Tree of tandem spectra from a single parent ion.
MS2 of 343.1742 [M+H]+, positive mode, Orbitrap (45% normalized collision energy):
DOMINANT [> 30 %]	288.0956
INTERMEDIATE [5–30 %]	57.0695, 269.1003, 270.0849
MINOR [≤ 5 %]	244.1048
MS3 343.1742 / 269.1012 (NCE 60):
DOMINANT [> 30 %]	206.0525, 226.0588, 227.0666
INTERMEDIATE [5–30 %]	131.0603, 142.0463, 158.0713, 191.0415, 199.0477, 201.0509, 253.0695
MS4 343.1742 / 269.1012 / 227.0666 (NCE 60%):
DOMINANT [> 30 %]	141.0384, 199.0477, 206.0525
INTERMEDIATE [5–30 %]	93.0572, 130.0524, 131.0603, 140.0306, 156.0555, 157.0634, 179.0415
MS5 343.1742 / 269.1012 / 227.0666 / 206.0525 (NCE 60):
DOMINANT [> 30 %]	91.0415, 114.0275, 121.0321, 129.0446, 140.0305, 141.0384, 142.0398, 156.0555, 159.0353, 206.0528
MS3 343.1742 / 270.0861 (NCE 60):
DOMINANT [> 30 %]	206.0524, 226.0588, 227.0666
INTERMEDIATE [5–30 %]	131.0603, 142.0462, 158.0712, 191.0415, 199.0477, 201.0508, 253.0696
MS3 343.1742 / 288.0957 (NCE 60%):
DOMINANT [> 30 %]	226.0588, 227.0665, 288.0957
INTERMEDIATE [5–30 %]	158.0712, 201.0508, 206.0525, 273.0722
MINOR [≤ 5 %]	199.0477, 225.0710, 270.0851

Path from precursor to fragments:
C16H22F3N4O+, minus C4H10O gives C12H12F3N4+, minus C2H4N gives C10H8F3N3+, minus FH2 gives C10H6F2N3+
C16H22F3N4O+, minus C4H11N gives C12H11F3N3O+
C16H22F3N4O+, minus CH10FN gives C15H12F2N3O+
- State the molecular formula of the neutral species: C16H21F3N4O
- Structural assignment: CC(C)CNC(=O)c1cc2nc(C(C)(C)C)cc(C(F)(F)F)n2n1
